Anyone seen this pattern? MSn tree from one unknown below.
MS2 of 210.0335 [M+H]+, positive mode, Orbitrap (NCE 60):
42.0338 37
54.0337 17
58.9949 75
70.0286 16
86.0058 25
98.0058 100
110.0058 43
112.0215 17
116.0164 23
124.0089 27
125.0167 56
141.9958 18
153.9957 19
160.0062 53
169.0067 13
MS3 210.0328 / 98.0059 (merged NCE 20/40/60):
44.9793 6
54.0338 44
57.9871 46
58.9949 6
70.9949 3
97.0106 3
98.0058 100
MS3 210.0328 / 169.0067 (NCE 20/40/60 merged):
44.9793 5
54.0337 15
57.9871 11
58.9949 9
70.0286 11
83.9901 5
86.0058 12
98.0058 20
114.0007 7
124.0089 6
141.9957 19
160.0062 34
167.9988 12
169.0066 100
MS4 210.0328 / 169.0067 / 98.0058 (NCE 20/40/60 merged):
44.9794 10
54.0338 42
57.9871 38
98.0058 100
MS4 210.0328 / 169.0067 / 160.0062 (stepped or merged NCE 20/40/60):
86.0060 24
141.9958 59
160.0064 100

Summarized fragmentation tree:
C8H8N3O2S+, minus C2H3N gives C6H5N2O2S+
formula	C8H7N3O2S
smiles	Cn1cc(-c2ncc(C(=O)O)s2)cn1
